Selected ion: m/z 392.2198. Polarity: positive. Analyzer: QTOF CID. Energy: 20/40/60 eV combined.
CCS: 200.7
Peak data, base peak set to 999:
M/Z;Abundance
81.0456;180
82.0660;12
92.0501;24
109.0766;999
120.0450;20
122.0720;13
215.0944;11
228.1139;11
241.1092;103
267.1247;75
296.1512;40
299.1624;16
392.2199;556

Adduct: [M+H]+
Formula: C21H25N7O
Smiles: CCn1ccnc1CN1CCN(c2ccc(C(=O)Nc3ccccc3)nn2)CC1
